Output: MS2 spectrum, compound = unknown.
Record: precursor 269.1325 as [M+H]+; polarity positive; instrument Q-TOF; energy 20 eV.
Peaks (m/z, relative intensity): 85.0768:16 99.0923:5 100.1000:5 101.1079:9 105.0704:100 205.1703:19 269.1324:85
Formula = C13H20N2O2S
Smiles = CC1CNCCN1S(=O)(=O)CCc1ccccc1
